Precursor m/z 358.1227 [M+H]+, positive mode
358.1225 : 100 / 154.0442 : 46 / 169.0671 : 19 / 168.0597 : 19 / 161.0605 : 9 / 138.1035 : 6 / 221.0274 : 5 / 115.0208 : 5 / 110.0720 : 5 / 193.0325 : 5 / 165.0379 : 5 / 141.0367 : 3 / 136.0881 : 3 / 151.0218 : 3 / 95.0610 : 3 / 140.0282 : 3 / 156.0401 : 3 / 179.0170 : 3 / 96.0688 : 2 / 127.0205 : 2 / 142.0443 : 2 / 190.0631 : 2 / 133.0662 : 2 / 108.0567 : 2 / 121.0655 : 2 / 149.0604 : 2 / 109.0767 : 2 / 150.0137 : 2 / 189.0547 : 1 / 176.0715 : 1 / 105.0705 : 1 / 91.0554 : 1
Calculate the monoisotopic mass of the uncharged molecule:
357.1147
Possible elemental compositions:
C18H19N3O3S (+2.0 ppm), C15H17F6NO2 (-2.6 ppm), C15H23ClF3NOS (+3.7 ppm), C16H16FN7S (-5.0 ppm), C19H20NO4P (+6.8 ppm); 85 CHNOPSFCl formulas within 10 ppm
From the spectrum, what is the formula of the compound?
C18H19N3O3S
What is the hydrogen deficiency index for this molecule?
11
Translate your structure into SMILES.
c1cc(O)c(C)c2oc(=O)cc(CSc3nnc(C4CC4)n3CC)c12
Which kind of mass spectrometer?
Bruker timsTOF Pro 2
Energy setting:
20/40/60 eV combined
CCS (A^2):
178.2
